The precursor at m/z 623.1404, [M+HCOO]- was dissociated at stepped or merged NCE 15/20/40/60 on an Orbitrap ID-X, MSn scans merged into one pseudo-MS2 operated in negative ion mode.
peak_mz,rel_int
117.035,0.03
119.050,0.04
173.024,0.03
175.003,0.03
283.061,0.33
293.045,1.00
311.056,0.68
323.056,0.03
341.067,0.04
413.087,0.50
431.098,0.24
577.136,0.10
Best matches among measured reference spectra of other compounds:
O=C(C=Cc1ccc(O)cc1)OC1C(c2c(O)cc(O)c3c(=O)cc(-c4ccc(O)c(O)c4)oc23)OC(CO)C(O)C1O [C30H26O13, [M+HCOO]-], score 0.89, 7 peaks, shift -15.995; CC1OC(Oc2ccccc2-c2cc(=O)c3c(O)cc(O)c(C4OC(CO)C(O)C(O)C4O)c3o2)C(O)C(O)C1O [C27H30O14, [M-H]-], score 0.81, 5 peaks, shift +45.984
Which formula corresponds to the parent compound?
C30H26O12
Give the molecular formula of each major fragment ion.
413.087 C21H17O9-; 311.056 C17H11O6-; 293.045 C17H9O5-
Best-matching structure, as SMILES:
O=C(C=Cc1ccc(O)cc1)OC1C(c2c(O)cc(O)c3c(=O)cc(-c4ccc(O)cc4)oc23)OC(CO)C(O)C1O
What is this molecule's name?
Vitexin 2''-O-p-coumarate
Has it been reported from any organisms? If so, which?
Trigonella foenum-graecum
